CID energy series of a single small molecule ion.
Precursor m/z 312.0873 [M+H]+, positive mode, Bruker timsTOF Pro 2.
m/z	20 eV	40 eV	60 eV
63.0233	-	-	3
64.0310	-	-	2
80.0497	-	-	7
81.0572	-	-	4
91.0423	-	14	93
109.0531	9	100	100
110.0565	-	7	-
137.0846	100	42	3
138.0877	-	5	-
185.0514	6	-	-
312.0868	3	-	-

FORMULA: C15H15F2NO2S
SMILES: CCOc1cccc(CS(=O)Cc2c(F)cccc2F)n1
